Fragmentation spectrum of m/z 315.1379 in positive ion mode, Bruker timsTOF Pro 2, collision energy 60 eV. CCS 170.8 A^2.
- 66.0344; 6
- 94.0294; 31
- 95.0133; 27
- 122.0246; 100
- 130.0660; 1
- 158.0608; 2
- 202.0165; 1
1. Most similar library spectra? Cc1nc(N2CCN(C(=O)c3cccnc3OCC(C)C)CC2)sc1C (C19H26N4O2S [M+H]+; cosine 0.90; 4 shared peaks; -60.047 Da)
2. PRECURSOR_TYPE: [M+H]+
3. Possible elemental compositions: C13H20FN4O2P (-0.5 ppm), C14H22N2O4S (+1.9 ppm), C9H17F3N6O3 (-2.5 ppm), C12H25ClFN2O2P (-6.4 ppm); 47 CHNOPSFCl formulas within 10 ppm
4. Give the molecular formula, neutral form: C14H22N2O4S
5. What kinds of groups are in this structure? amide, sulfonamide, furan
6. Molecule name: N-{[5-(2,2,3,3-tetramethylazetidine-1-carbonyl)furan-2-yl]methyl}methanesulfonamide
7. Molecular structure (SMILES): CC1(C)CN(C(=O)c2ccc(CNS(C)(=O)=O)o2)C1(C)C
